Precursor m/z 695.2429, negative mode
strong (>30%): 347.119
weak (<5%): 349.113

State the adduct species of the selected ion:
[2M-H]-
Empirical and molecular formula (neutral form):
C16H20N4O3S
Formula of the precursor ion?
C32H39N8O6S2-
Instrument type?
Bruker timsTOF Pro 2
Collision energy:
20 eV
Collision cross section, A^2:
249.8
